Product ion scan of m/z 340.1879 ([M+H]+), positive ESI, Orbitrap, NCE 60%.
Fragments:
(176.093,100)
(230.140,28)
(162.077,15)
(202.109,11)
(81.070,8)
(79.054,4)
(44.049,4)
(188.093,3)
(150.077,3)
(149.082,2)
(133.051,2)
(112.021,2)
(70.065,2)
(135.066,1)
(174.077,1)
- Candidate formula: C17H21N7O
- What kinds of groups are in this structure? aniline nitrogen, piperidine, pyrazole, pyrimidine
- Compound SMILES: Cc1cnc(OCC2CCCN(c3ncnc4c3cnn4C)C2)nc1
